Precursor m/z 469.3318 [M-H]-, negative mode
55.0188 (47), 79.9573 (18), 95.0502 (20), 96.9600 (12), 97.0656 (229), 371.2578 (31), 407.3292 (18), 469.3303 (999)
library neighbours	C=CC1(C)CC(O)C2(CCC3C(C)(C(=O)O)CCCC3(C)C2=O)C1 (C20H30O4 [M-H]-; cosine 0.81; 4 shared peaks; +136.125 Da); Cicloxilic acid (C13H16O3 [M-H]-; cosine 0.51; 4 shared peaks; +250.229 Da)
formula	C30H46O4
class	Lipids and lipid-like molecules > Prenol lipids > Triterpenoids
smiles	CC(=CCCC(CO)C1CCC2(C)C3=C(CCC12C)C1(C)CCC(=O)C(C)(C)C1CC3)C(=O)O
instrument	Orbitrap ID-X, MSn scans merged into one pseudo-MS2
collision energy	stepped or merged NCE 20/40/60
